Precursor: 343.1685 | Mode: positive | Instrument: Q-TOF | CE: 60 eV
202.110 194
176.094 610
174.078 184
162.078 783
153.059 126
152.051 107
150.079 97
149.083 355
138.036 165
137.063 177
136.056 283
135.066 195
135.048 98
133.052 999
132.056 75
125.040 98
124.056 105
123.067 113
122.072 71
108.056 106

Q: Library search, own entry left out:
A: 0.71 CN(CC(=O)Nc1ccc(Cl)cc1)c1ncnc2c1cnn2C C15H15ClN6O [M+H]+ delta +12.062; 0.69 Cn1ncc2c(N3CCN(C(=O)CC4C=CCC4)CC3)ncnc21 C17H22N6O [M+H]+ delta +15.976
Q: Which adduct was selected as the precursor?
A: [M+H]+
Q: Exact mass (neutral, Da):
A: 342.1604
Q: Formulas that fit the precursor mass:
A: C17H19FN6O (+2.3 ppm), C17H27FN2S2 (+3.7 ppm), C17H22N6S (-4.2 ppm), C21H23FO3 (-5.6 ppm), C10H24FN6O4P (+9.2 ppm); 54 CHNOPSFCl formulas within 10 ppm
Q: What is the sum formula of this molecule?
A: C17H19FN6O
Q: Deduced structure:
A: COc1cc(N2CCN(c3ncnc4c3cnn4C)CC2)ccc1F
